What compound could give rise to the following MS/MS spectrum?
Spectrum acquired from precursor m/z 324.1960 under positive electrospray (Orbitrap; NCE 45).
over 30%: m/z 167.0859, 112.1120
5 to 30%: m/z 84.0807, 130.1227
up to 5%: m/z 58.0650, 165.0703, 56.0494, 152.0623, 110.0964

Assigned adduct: [M+H]+. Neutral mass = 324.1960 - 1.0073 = 323.1887 Da.
Against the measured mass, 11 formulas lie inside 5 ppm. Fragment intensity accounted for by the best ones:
C12H27FN5O2P +0.3 ppm, 99%
C21H25NO2 +0.6 ppm, 100%
C11H23F2N7O2 +1.8 ppm, 99%
C13H29N3O4S +2.6 ppm, 55%
Coverage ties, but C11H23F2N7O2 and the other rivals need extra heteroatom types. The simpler C21H25NO2 is right (+0.6 ppm; RDBE 10).
Explained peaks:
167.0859 C13H11+, loss of C8H15NO2
165.0703 C13H9+, loss of C8H17NO2
130.1227 C7H16NO+, loss of C14H10O
112.1120 C7H14N+, loss of C14H12O2
84.0807 C5H10N+, loss of C16H16O2; tetrahydropyridinium (piperidine type)
58.0650 C3H8N+, loss of C18H18O2
Verdict: piperidolate, formula C21H25NO2, SMILES CCN1CCCC(OC(=O)C(c2ccccc2)c2ccccc2)C1.
